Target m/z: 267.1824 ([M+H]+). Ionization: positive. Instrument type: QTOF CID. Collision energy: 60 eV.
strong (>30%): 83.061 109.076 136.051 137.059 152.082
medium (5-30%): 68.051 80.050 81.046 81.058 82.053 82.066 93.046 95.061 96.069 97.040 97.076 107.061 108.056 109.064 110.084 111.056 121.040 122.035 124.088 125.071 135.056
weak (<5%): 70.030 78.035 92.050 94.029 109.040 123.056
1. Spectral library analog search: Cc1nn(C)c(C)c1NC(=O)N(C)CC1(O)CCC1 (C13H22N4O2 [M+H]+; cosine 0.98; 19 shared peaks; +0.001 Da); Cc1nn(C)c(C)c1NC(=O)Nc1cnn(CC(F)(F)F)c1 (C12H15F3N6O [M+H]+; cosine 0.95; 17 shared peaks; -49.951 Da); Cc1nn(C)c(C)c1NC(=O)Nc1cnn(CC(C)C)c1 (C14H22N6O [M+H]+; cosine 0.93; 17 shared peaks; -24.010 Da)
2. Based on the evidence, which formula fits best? C13H22N4O2
3. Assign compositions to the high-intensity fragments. 152.082 C7H10N3O+, 136.051 C6H6N3O+, 109.076 C6H9N2+, 95.061 C5H7N2+, 83.061 C4H7N2+
4. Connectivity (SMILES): Cc1nn(C)c(C)c1NC(=O)N1CCCOC(C)C1
